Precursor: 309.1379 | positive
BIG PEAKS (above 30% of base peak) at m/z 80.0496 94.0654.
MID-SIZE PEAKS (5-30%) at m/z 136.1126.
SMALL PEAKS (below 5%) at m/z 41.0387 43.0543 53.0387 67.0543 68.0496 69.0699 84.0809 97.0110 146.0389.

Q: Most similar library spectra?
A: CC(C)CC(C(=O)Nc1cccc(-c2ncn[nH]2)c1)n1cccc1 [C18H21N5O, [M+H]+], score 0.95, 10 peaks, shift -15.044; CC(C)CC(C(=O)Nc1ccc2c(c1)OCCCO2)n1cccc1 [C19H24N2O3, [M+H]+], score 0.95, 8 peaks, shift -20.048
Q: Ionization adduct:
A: [M+H]+
Q: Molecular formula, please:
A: C14H20N4O2S
Q: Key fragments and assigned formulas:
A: 136.1126 C9H14N+, 94.0654 C6H8N+, 80.0496 C5H6N+, 43.0543 C3H7+, 41.0387 C3H5+
Q: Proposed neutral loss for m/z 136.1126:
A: C5H7N3O2S
Q: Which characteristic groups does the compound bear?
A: amide; methoxy
Q: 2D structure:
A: COCc1nnc(NC(=O)C(CC(C)C)n2cccc2)s1
Q: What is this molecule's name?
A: N-[5-(methoxymethyl)-1,3,4-thiadiazol-2-yl]-4-methyl-2-(1H-pyrrol-1-yl)pentanamide
Q: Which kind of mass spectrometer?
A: Orbitrap ID-X
Q: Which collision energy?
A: NCE 60
